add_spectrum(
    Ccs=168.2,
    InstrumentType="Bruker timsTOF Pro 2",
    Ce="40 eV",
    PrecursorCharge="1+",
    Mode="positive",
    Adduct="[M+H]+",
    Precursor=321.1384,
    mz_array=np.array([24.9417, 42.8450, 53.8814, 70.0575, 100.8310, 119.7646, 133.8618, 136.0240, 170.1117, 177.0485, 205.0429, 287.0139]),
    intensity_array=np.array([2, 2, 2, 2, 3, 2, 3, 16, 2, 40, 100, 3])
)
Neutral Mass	320.1307
Formula	C15H20N4O2S
Smiles	CCCN(CC(N)=O)C(=O)c1cc(-c2csc(C)n2)cn1C
Name	2-{1-[1-methyl-4-(2-methyl-1,3-thiazol-4-yl)-1H-pyrrol-2-yl]-N-propylformamido}acetamide
